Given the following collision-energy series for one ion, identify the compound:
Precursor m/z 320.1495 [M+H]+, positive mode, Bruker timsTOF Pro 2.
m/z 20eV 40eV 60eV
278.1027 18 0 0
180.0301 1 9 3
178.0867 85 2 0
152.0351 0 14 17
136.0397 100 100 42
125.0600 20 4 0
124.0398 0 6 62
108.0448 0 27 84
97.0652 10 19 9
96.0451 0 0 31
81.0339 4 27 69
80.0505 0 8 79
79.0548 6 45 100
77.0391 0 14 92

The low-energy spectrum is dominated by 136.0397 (C7H6NO2+), the high-energy spectrum by 79.0548 (C6H7+).
{"fragments": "278.1027 C14H16NO5+, 178.0867 C10H12NO2+, 152.0351 C7H6NO3+, 136.0397 C7H6NO2+, 125.0600 C7H9O2+, 124.0398 C6H6NO2+, 108.0448 C6H6NO+, 97.0652 C6H9O+", "formula": "C17H21NO5", "smiles": "CC(C)Oc1ccc(C(=O)O)cc1NC(=O)C1CC2CCC1O2", "name": "3-{7-oxabicyclo[2.2.1]heptane-2-amido}-4-(propan-2-yloxy)benzoic acid"}
